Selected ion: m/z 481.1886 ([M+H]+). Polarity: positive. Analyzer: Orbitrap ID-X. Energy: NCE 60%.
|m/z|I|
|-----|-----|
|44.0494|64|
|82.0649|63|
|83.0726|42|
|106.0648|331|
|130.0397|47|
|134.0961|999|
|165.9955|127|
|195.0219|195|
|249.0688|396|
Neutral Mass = 480.1831
Precursor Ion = C25H29N4O4S+
Fragments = 249.0688 C12H13N2O2S+, 195.0219 C8H7N2O2S+, 165.9955 C7H4NO2S+, 134.0961 C9H12N+, 106.0648 C7H8N+
Formula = C25H28N4O4S
Rdbe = 14
Groups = amide; nitrile; sulfonamide; benzene ring; piperidine
Smiles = c1cc(S(=O)(=O)N2CCC(C(=O)NC(C)C(=O)N3CCCc4ccccc43)CC2)ccc1C#N
Name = 1-(4-CYANOBENZENESULFONYL)-N-[1-OXO-1-(1,2,3,4-TETRAHYDROQUINOLIN-1-YL)PROPAN-2-YL]PIPERIDINE-4-CARBOXAMIDE
